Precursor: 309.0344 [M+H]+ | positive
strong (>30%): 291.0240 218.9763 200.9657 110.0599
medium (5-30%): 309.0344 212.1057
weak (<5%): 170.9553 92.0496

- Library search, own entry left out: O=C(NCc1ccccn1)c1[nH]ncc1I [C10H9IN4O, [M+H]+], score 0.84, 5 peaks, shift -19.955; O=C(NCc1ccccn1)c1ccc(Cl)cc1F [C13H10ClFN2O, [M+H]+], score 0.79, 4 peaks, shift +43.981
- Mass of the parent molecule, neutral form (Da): 308.0273
- Candidate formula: C12H13BrN4O
- Write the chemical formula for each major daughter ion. 291.0240 C12H12BrN4+; 212.1057 C12H12N4+; 200.9657 C6H6BrN2O+
- Losses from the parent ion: H2O (water) to 291.0240
- Compound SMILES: C(=O)(NCc1ccccn1)c1nn(C)c(C)c1Br
- Which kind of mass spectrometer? Orbitrap ID-X
- CE: NCE 30%
